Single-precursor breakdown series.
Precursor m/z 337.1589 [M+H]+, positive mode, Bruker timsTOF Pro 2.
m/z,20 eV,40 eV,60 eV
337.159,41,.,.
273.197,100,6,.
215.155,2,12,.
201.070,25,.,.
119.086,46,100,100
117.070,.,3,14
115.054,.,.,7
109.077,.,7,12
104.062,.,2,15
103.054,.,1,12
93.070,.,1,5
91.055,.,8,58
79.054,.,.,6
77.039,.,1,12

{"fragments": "119.086 C9H11+; 117.070 C9H9+; 109.077 C6H9N2+; 104.062 C8H8+; 103.054 C8H7+; 91.055 C7H7+; 77.039 C6H5+", "formula": "C17H24N2O3S", "smiles": "c1c(C)cc(C)cc1CS(=O)(=O)c1nc(C)c(C)n1CCOC", "name": "2-[(3,5-dimethylphenyl)methanesulfonyl]-1-(2-methoxyethyl)-4,5-dimethyl-1H-imidazole"}
